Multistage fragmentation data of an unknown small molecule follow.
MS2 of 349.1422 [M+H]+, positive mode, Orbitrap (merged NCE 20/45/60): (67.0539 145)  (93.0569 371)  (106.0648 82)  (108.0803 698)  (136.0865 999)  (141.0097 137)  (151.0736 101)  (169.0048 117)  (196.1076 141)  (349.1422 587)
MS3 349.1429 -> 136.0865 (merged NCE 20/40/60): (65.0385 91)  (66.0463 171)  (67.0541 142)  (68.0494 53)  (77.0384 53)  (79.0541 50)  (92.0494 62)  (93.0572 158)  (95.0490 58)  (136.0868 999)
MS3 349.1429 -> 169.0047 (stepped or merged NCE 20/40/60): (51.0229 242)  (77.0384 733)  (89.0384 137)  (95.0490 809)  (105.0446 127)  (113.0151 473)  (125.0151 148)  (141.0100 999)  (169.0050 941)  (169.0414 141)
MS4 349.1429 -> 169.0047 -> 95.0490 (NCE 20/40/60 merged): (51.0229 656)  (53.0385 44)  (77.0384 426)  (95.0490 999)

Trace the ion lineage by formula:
C17H22ClN4O2+ -(C10H12ClNO2)-> C7H10N3+
C17H22ClN4O2+ -(C9H16N4)-> C8H6ClO2+
Q: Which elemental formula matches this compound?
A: C17H21ClN4O2
Q: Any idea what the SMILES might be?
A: CCOc1c(Cl)cccc1CC(=O)NC1CCc2nnn(C)c2C1
